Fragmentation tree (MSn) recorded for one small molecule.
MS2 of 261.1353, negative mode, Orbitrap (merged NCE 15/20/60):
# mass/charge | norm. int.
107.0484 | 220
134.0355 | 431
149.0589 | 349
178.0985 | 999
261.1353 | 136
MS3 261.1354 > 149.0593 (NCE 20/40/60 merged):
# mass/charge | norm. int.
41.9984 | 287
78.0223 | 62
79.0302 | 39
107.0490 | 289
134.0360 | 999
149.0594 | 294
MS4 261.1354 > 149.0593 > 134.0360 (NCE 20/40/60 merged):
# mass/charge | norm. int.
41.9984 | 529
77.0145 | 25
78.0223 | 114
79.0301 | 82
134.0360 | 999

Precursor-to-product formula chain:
C13H17N4O2- -(C6H10NO)-> C7H7N3O- -(CH3)-> C6H4N3O-
Fragmented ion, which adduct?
[M-H]-
Which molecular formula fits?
C13H18N4O2
Which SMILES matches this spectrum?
c1cc(NC(=O)NC2CC2)cnc1N(CC)C(C)=O
